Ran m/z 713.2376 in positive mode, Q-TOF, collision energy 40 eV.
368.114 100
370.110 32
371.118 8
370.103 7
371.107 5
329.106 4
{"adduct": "[2M+Na]+", "formula": "C18H20ClN3O2"}
